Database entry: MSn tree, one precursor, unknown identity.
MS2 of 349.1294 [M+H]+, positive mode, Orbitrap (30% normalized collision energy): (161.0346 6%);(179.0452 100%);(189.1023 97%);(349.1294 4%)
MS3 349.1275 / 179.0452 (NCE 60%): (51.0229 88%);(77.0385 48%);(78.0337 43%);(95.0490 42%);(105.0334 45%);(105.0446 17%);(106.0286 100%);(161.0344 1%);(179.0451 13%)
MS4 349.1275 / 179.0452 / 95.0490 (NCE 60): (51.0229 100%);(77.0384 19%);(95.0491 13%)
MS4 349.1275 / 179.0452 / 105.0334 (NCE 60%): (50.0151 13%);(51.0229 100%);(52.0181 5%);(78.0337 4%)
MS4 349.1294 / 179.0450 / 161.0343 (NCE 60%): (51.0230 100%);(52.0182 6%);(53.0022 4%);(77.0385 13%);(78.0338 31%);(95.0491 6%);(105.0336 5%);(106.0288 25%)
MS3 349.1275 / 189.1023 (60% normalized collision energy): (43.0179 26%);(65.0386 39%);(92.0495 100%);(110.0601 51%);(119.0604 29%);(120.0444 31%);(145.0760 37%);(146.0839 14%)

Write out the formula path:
C19H17N4O3+, minus C8H4N2O2 gives C11H13N2O+
Write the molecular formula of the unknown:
C19H16N4O3
Structure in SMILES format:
Cc1nc(-c2cccc(NC(=O)c3cc(-c4ccco4)[nH]n3)c2)oc1C
